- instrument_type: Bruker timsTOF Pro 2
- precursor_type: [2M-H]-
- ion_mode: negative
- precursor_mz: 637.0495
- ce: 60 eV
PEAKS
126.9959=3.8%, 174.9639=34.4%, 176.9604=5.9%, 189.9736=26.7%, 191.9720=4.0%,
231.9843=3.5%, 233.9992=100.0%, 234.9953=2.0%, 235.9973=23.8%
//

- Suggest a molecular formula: C12H14ClNO5S
- Fragmentation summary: 233.9992 C8H9ClNO3S-, 231.9843 C8H7ClNO3S-, 189.9736 C6H5ClNO2S-
- Proper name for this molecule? 2-[4-(4-chlorobenzenesulfonyl)morpholin-2-yl]acetic acid
- Compound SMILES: O=C(O)CC1CN(S(=O)(=O)c2ccc(Cl)cc2)CCO1
